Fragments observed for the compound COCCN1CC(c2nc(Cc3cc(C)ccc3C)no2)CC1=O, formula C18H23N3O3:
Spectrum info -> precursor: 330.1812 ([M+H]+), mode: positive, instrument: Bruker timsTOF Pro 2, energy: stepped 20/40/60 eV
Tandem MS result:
m/e	rel_int
298.1558	100
119.0863	86
110.0607	39
330.1817	37
91.0549	15
180.0775	15
161.1082	14
243.1137	12
215.1190	9
82.0659	8
146.0850	7
227.1190	5
117.0705	5
104.0625	4
103.0549	3
77.0394	3
